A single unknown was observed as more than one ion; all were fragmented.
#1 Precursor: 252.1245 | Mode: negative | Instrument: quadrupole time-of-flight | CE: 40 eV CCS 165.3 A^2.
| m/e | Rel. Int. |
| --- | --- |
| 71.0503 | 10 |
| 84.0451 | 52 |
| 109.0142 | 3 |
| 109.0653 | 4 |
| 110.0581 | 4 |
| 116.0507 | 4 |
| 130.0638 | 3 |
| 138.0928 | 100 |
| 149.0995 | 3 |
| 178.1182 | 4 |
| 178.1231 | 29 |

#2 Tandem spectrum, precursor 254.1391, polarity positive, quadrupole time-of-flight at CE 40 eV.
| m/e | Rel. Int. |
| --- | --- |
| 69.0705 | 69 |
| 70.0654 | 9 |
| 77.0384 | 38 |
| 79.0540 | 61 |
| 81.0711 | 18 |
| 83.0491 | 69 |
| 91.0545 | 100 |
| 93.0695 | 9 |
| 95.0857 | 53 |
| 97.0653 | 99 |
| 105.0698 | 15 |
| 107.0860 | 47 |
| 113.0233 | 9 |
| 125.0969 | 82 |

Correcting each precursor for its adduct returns 253.1318 from 252.1245 as [M-H]-, 253.1318 from 254.1391 as [M+H]+.
Molecular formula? C13H19NO4
Formula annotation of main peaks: from the [M-H]- precursor, 178.1231 C11H16NO-; 138.0928 C8H12NO-; 109.0653 C7H9O-; 84.0451 C4H6NO-; 71.0503 C4H7O-
Enter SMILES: CC1(C)C(NC(=O)C2CC2C(=O)O)C2CCOC21
Which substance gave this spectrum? rac-(1R,2R)-2-({7,7-dimethyl-2-oxabicyclo[3.2.0]heptan-6-yl}carbamoyl)cyclopropane-1-carboxylic acid
